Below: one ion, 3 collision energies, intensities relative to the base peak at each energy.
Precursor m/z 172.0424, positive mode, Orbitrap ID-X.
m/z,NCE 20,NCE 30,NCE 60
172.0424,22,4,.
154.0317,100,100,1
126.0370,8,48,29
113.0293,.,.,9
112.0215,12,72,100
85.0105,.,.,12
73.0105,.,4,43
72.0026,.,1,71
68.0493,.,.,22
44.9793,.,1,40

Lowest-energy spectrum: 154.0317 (C7H8NOS+) on top. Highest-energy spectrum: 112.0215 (C5H6NS+) on top.
Adduct: [M+H]+
Formula: C7H9NO2S
Smiles: Cc1csc(CCC(=O)O)n1
